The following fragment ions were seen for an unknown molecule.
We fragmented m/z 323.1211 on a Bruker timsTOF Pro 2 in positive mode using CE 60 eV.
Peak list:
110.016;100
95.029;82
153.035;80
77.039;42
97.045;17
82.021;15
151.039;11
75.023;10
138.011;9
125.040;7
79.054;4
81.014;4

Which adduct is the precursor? [M+H]+
Single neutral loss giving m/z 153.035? C8H11FN2O
Characteristic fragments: 77.039 = phenyl
Neutral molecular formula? C16H16F2N2O3
Functional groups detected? amide; methoxy; benzene ring; pyridine
What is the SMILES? COc1ccc(C(=O)NCc2cccc(C)n2)c(OC(F)F)c1
So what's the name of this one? 2-(difluoromethoxy)-4-methoxy-N-[(6-methylpyridin-2-yl)methyl]benzamide
